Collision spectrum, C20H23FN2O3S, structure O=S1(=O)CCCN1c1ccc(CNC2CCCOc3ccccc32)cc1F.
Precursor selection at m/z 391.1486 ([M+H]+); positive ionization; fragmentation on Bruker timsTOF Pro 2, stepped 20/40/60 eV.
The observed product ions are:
strong (>30%): 147.082 228.050
medium (5-30%): 91.055 107.050 119.086 132.058
weak (<5%): 136.057 164.088
